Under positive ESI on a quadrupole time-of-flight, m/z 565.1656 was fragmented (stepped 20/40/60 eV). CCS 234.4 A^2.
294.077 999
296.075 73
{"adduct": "[2M+Na]+", "formula": "C12H17NO4S", "fragments": "294.077 C12H17NNaO4S+"}
